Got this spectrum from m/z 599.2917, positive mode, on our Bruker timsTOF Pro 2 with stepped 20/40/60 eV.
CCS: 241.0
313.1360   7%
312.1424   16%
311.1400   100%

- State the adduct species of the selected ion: [2M+Na]+
- Candidate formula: C13H24N2O3S
